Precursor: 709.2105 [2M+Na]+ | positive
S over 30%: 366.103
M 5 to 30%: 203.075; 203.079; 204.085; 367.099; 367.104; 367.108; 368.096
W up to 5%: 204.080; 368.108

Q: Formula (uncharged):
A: C16H17N5O2S
Q: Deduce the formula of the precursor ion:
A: C32H34N10NaO4S2+
Q: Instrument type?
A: Bruker timsTOF Pro 2
Q: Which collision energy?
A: 60 eV
Q: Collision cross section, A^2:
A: 244.1
